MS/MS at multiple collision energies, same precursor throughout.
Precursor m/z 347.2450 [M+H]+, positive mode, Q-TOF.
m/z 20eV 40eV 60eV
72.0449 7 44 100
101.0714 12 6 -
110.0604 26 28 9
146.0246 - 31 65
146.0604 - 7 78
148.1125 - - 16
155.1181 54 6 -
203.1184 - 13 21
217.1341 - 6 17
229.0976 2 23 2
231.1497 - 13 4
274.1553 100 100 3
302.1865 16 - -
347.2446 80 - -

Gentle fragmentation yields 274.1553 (C15H20N3O2+) as the main ion, while stronger fragmentation makes 72.0449 (C3H6NO+) the main ion.
Determine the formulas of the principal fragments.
302.1865 C17H24N3O2+, 274.1553 C15H20N3O2+, 231.1497 C14H19N2O+, 229.0976 C13H13N2O2+, 217.1341 C13H17N2O+, 203.1184 C12H15N2O+, 155.1181 C8H15N2O+, 148.1125 C10H14N+
So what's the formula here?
C19H30N4O2
Report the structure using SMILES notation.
CCN(CC)C(=O)c1ccc(NC2CCN(C(=O)N(C)C)CC2)cc1
